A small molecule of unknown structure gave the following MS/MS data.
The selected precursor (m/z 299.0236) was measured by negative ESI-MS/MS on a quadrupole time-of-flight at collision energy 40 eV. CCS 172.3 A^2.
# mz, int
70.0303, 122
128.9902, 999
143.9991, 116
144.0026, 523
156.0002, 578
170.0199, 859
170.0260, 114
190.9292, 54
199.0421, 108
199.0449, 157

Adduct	[M-H]-
Formula	C12H10ClFN2O4
Smiles	O=C(O)C(=O)NC1CCN(c2ccc(Cl)c(F)c2)C1=O
